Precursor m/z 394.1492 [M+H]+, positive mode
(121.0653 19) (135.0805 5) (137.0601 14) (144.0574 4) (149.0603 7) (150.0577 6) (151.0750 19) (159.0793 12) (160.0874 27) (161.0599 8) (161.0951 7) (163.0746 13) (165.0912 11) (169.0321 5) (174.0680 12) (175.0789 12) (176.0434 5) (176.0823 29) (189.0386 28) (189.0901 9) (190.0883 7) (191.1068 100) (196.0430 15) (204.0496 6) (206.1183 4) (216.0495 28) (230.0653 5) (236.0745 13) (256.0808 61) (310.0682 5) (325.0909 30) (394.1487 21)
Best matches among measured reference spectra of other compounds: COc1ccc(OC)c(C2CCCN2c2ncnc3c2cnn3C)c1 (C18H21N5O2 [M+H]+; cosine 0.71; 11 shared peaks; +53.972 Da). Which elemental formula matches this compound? C18H18F3N5O2. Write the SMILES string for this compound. COc1ccc(C2CCCN2c2ccc3nnc(C(F)(F)F)n3n2)c(OC)c1. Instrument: Bruker timsTOF Pro 2. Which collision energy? 40 eV. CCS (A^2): 190.3.
